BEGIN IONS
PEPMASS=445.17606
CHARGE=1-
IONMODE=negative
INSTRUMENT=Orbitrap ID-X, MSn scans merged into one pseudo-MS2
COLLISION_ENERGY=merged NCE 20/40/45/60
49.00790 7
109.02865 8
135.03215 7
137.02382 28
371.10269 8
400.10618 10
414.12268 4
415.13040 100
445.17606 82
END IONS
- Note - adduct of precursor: [M-H]-
- Neutral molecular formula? C26H26N2O5
- Structure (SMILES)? c1(OC)c(OC)cc(C(=O)Nc2ccc3c(c2)CCCN3C(=O)c2ccccc2)cc1OC
- Name: N-(1-benzoyl-1,2,3,4-tetrahydroquinolin-6-yl)-3,4,5-trimethoxybenzamide
